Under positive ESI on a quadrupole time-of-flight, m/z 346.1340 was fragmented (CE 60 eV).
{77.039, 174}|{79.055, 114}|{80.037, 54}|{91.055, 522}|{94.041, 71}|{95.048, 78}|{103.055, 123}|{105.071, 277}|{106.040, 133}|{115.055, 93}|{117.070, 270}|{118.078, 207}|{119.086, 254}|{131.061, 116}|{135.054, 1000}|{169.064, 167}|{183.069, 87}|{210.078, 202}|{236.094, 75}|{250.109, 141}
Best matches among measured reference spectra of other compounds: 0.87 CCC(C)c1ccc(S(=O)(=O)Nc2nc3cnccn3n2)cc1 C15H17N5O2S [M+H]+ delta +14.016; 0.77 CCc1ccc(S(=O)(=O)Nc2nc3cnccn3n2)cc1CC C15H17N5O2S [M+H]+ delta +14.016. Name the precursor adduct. [M+H]+. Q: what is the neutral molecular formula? C16H19N5O2S. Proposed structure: CCC(C)(C)c1ccc(S(=O)(=O)Nc2nc3cnccn3n2)cc1.
